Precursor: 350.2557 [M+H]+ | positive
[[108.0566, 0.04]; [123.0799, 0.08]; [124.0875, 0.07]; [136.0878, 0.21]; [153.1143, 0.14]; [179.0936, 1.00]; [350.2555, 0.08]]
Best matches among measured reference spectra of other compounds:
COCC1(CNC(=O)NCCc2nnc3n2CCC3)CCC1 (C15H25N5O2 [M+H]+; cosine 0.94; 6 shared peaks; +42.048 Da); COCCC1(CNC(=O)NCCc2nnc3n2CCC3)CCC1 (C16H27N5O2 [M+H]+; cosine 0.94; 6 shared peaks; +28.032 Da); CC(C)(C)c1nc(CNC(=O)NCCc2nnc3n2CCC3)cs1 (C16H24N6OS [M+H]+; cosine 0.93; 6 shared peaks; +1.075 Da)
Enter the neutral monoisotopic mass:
349.2478
From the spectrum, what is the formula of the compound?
C18H31N5O2
Report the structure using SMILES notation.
CCOC1CC(NC(=O)NCCc2nnc3n2CCC3)C1(CC)CC
Record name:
3-(3-ethoxy-2,2-diethylcyclobutyl)-1-(2-{5H,6H,7H-pyrrolo[2,1-c][1,2,4]triazol-3-yl}ethyl)urea
Instrument:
Bruker timsTOF Pro 2
Collision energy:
20/40/60 eV combined
Collision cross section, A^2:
194.7
